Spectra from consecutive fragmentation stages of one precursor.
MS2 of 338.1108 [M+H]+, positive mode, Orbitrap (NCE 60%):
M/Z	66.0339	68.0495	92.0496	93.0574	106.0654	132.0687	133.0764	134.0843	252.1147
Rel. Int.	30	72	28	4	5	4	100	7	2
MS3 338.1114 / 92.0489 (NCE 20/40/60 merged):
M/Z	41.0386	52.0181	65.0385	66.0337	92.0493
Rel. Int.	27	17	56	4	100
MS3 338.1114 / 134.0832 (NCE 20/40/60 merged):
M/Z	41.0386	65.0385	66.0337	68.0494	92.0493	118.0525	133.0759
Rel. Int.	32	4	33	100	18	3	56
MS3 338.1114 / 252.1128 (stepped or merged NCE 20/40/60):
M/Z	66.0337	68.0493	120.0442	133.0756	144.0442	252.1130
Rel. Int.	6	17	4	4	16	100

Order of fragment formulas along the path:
C16H15F3N3O2+, minus C10H9F3N2O2 gives C6H6N+
C16H15F3N3O2+, minus C8H5F3NO2 gives C8H10N2+
C16H15F3N3O2+, minus CHF3O gives C15H14N3O+
Formula	C16H14F3N3O2
Smiles	Cc1cc(C(=O)Nc2ccccc2OC(F)(F)F)nc(C2CC2)n1
Name	2-Cyclopropyl-6-methyl-N-[2-(trifluoromethoxy)phenyl]pyrimidine-4-carboxamide
